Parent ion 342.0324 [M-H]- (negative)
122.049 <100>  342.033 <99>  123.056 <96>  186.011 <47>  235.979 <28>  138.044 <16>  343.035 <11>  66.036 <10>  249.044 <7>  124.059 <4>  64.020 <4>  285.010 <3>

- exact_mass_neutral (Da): 343.0394
- Which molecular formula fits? C13H14ClN3O4S
- Fragment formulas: 123.056 C6H7N2O-, 66.036 C4H4N-, 64.020 C4H2N-
- Which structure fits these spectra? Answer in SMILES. Clc1cc(NS(=O)(=O)c2c[nH]c(C(=O)NC)c2)ccc1OC
- Instrument: Bruker timsTOF Pro 2
- Energy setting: 20/40/60 eV combined
- CCS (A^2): 173.2
